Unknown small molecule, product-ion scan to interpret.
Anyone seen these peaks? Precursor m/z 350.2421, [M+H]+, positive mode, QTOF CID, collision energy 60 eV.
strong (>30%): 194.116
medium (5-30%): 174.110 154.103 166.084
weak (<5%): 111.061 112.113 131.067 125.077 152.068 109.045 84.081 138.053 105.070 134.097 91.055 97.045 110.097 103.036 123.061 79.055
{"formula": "C17H30F3N3O", "groups": "amide, tertiary amine, piperidine, trifluoromethyl", "smiles": "O=C(CN1CCC(C(F)(F)F)C(C)(C)C1)NC1CCN(CC)CC1"}
